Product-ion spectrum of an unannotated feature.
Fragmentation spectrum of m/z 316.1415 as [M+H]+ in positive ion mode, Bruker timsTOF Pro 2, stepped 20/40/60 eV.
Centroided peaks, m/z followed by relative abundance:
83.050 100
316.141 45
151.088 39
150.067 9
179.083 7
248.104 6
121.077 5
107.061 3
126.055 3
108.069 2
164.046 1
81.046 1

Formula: C15H17N5O3
Groups: pyrazole
Name: 3-(3,5-dimethyl-1,2-oxazol-4-yl)-5-[(2S,3S)-3-[(1H-pyrazol-1-yl)methyl]oxolan-2-yl]-1,2,4-oxadiazole
Smiles: Cc1noc(C)c1-c1noc(C2OCCC2Cn2cccn2)n1
